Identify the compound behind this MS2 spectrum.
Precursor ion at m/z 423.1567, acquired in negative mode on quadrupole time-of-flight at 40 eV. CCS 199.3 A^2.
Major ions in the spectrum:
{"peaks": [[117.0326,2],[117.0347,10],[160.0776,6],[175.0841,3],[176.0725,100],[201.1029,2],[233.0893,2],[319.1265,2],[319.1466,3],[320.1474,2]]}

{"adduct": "[M+HCOO]-", "formula": "C22H22N2O4", "smiles": "CC(NC(=O)COc1cccc(N2CCCC2=O)c1)c1cc2ccccc2o1"}
